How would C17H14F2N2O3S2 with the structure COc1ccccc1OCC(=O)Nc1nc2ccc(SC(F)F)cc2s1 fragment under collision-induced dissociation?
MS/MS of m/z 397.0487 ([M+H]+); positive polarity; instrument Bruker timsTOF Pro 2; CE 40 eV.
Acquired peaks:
# m/e,I
109.0649,0.08
121.0289,0.08
122.0367,0.87
137.0603,0.31
180.9892,0.11
193.9970,0.21
195.0049,0.28
231.9937,0.25
233.0016,0.31
245.0018,1.00
246.9980,0.11
258.9810,0.09
CCS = 188.9
